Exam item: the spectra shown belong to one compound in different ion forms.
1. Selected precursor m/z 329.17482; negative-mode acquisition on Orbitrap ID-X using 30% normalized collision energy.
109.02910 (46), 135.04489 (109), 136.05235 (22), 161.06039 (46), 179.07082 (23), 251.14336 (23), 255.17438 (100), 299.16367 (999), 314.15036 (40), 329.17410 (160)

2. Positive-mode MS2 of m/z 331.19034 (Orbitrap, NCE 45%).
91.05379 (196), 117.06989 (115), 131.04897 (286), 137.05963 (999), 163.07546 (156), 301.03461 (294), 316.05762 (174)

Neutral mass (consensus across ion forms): 330.1821 from 329.17482 as [M-H]-, 330.1831 from 331.19034 as [M+H]+
{"formula": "C20H26O4", "fragments": "from the [M-H]- precursor, 299.16367 C19H23O3-; 255.17438 C18H23O-; 161.06039 C10H9O2-; 135.04489 C8H7O2-; 109.02910 C6H5O2-", "class": "Diarylheptanoids / Linear diarylheptanoids", "np_class": "Shikimates and Phenylpropanoids; Diarylheptanoids; Linear diarylheptanoids", "smiles": "OC(CCc1ccccc1)CC(O)CCc1ccc(O)c(OC)c1", "name": "1-(4-hydroxy-3-methoxyphenyl)-7-phenylheptane-3,5-diol"}
